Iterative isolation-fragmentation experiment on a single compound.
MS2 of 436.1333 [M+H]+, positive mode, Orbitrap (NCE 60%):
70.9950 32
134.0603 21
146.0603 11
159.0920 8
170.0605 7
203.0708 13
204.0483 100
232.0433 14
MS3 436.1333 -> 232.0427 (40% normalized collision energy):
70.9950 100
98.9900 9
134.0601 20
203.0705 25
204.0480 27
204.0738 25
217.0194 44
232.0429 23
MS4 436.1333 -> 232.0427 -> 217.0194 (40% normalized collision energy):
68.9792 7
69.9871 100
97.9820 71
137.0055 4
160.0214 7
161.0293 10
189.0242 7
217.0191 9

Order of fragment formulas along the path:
C23H22N3O4S+ -(C11H12N2O2)-> C12H10NO2S+ -(CH3)-> C11H7NO2S+
1. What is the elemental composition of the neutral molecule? C23H21N3O4S
2. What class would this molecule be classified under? Organic acids and derivatives / Carboxylic acids and derivatives
3. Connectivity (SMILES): COc1ccccc1-c1nc(CC(=O)NC(Cc2c[nH]c3ccccc23)C(=O)O)cs1
